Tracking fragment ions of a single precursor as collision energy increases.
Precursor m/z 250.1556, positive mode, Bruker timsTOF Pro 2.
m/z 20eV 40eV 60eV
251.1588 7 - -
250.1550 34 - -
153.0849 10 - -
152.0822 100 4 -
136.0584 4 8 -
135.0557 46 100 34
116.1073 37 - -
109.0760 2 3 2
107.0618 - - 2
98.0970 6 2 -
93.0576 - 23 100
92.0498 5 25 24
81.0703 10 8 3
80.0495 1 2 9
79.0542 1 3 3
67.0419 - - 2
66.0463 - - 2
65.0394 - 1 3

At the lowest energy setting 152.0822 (C7H10N3O+) is the base peak; at the highest, 93.0576 (C6H7N+) is.
- Ion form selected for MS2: [M+H]+
- Label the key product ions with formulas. 152.0822 C7H10N3O+, 135.0557 C7H7N2O+, 116.1073 C6H14NO+, 93.0576 C6H7N+, 92.0498 C6H6N+
- Deduce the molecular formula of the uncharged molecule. C13H19N3O2
- Suggested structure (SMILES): O=C(NCc1cccnc1)NC1(CO)CCCC1
